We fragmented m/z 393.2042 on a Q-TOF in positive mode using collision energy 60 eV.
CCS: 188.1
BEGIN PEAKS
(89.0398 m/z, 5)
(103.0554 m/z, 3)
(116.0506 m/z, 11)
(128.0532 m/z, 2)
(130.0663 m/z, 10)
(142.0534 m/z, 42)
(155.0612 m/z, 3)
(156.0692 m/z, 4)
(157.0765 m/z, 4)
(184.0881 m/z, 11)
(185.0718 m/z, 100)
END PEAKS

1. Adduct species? [M+H]+
2. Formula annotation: C21H24N6O2
3. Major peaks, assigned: 185.0718 C11H9N2O+, 184.0881 C11H10N3+, 157.0765 C10H9N2+, 156.0692 C10H8N2+, 142.0534 C9H6N2+
4. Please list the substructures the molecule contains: amide; methoxy; benzene ring; piperazine; pyrazole; pyrimidine
5. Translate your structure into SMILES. COc1cc(C)nc(N2CCN(C(=O)c3cc(C)n(-c4ccccc4)n3)CC2)n1
